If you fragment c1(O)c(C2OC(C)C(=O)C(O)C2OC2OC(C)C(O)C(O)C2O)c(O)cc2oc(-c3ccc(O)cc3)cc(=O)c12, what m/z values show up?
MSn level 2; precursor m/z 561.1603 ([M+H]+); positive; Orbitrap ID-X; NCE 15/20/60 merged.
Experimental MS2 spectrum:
Mass int Annotation
71.0490 8 C4H7O+
85.0282 6 C4H5O2+
283.0607 26 C16H11O5+
295.0607 7 C17H11O5+
297.0765 15 C17H13O5+
299.0557 5 C16H11O6+
307.0608 11 C18H11O5+
313.0712 18 C17H13O6+
325.0712 6 C18H13O6+
353.0659 9 C19H13O7+
397.0922 33 C21H17O8+
415.1030 100 C21H19O9+
